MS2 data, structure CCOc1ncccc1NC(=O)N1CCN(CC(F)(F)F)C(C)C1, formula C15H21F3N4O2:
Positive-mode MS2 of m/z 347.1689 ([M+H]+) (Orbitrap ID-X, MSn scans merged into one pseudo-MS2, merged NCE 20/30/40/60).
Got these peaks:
HIGH at m/z 137.0345 [C6H5N2O2+], 183.1105 [C7H14F3N2+], 165.0659 [C8H9N2O2+].
MID at m/z 81.0447 [C4H5N2+], 82.0287 [C4H4NO+], 126.0524 [C4H7F3N+], 209.0898 [C8H12F3N2O+], 56.0495 [C3H6N+], 58.0651 [C3H8N+], 109.0396 [C5H5N2O+], 64.0182 [C4H2N+], 54.0338 [C3H4N+], 106.0462 [C4H6F2N+].
LOW at m/z 84.0807 [C5H10N+], 42.0338 [C2H4N+], 70.0286 [C3H4NO+], 347.1697 [C15H22F3N4O2+], 167.0790 [C6H10F3N2+].
